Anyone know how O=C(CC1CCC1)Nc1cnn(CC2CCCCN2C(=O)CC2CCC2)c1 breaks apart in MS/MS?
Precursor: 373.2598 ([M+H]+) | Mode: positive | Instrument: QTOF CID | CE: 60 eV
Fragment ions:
166.1232 100 "C10H16NO+",
194.1547 75 "C12H20NO+",
98.0966 61 "C6H12N+",
81.0699 4 "C6H9+",
70.0651 3 "C4H8N+",
69.0700 2 "C5H9+"
Ion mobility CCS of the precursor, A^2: 193.7
